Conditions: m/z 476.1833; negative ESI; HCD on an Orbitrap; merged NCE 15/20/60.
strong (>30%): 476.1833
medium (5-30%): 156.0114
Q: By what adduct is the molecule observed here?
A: [M+Cl]-
Q: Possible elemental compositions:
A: C25H31NO6 (-2.8 ppm), C21H27F4N5O (-2.9 ppm), C18H31ClF3N5O2 (+4.7 ppm); 53 CHNOPSFCl formulas within 5 ppm
Q: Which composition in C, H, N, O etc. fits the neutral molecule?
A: C25H31NO6
